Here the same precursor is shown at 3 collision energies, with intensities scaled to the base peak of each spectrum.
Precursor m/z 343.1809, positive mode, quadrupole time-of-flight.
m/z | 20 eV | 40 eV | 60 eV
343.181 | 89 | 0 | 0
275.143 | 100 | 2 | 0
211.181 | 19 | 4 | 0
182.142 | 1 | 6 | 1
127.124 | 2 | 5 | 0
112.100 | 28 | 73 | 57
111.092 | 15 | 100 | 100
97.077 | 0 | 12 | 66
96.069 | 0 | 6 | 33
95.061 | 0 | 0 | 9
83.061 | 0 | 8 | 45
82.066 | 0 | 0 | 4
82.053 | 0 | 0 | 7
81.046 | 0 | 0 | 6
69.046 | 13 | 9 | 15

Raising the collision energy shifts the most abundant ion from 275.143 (C12H23N2O3S+) to 111.092 (C6H11N2+).
Question: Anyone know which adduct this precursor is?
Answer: [M+H]+
Question: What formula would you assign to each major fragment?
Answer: 275.143 C12H23N2O3S+; 112.100 C6H12N2+; 111.092 C6H11N2+; 97.077 C5H9N2+; 96.069 C5H8N2+; 83.061 C4H7N2+; 69.046 C3H5N2+
Question: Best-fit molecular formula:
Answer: C15H26N4O3S
Question: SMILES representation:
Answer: CCN1CCN(S(=O)(=O)CC2CCCCO2)CC1c1ncc[nH]1
